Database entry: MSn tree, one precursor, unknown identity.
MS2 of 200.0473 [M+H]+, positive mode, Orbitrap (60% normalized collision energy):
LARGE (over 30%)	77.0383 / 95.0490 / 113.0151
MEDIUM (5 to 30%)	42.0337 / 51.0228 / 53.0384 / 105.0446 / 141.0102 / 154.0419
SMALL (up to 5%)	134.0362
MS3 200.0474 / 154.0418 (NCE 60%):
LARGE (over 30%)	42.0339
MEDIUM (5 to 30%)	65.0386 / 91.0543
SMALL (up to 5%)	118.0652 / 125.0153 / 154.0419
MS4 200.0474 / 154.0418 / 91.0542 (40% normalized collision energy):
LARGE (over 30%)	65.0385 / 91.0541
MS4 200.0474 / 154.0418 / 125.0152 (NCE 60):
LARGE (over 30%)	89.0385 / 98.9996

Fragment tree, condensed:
C9H11ClNO2+, minus CH2O2 gives C8H9ClN+, minus CH2ClN gives C7H7+
C9H11ClNO2+, minus CH2O2 gives C8H9ClN+, minus CH3N gives C7H6Cl+
formula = C9H10ClNO2
class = Organic acids and derivatives / Carboxylic acids and derivatives
smiles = CNC(C(=O)O)c1ccccc1Cl
